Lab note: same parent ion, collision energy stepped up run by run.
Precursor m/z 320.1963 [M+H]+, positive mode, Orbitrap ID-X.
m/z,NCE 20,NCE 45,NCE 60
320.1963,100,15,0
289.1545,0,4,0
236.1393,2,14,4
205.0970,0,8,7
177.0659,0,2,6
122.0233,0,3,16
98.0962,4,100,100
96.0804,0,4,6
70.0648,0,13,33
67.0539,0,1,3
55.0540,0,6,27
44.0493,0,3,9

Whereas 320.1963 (C17H26N3O3+) is the most intense fragment under gentle conditions, 98.0962 (C6H12N+) prevails under harsh ones.
fragments: 236.1393 C12H18N3O2+, 122.0233 C6H4NO2+, 98.0962 C6H12N+, 70.0648 C4H8N+, 55.0540 C4H7+
formula: C17H25N3O3
smiles: CN1CCC(NC(=O)c2ccnc(OC3CCOCC3)c2)CC1
name: N-(1-methylpiperidin-4-yl)-2-(oxan-4-yloxy)pyridine-4-carboxamide
